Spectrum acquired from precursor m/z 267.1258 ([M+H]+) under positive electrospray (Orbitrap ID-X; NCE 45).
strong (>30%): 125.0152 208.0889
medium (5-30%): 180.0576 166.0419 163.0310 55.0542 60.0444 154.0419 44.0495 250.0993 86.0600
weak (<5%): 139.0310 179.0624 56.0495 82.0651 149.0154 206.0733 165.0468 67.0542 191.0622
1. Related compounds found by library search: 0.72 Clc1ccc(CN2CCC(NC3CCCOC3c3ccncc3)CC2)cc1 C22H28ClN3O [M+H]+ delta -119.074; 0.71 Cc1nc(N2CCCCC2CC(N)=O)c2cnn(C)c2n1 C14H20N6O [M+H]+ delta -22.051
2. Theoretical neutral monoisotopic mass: 266.1186
3. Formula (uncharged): C14H19ClN2O
4. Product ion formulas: 208.0889 C12H15ClN+, 180.0576 C10H11ClN+, 125.0152 C7H6Cl+
5. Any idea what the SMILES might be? CC(=O)NC1CCNC(Cc2ccc(Cl)cc2)C1
